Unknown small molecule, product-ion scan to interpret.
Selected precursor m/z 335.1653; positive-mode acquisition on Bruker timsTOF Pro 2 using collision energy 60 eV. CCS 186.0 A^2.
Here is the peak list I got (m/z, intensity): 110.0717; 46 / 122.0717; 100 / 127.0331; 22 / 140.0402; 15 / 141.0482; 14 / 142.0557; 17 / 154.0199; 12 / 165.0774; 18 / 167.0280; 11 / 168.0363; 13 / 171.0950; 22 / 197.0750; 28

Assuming [M+H]+, what neutral mass results? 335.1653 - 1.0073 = 334.1580 Da.
Tolerance 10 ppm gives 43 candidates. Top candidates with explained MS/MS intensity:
C15H22N6OS +1.3 ppm, 100%
C12H23FN6O2S -2.1 ppm, 100%
C13H24FN4O3P +3.0 ppm, 100%
C13H27N4O2PS -3.6 ppm, 100%
C14H26N2O5S +5.3 ppm, 96%
Fragment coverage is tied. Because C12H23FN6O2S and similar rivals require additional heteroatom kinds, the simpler C15H22N6OS is chosen (+1.3 ppm; RDBE 8).
Peak-by-peak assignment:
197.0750 C9H13N2OS+, loss of C6H10N4
171.0950 C8H15N2S+, loss of C7H8N4O
165.0774 C7H9N4O+, loss of C8H14N2S
142.0557 C6H10N2S+, loss of C9H13N4O
127.0331 C5H7N2S+, loss of C10H16N4O
122.0717 C6H8N3+, loss of C9H15N3OS
110.0717 C5H8N3+, loss of C10H15N3OS
Structural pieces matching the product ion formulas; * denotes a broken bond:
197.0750 *C(=O)Nc1nc(CCC)c(CC)s1
171.0950 *Nc1nc(CCC)c(CC)s1
165.0774 *C(=O)NCc1nnc2n1CCC2
127.0331 *Nc1nc(*)c(CC)s1
ID: CCCc1nc(NC(=O)NCc2nnc3n2CCC3)sc1CC  FORMULA: C15H22N6OS
